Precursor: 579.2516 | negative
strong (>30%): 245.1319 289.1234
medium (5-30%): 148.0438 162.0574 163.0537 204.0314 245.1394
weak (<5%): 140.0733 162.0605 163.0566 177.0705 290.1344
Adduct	[2M-H]-
Formula	C12H22N2O4S
Precursor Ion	C24H43N4O8S2-
Groups	carboxylic acid, sulfonamide, piperidine, pyrrolidine
Smiles	S(=O)(=O)(N1CCC(C(=O)O)C(C)C1)N1CCCC1C
Instrument	Bruker timsTOF Pro 2
Collision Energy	60 eV
Ccs	232.2
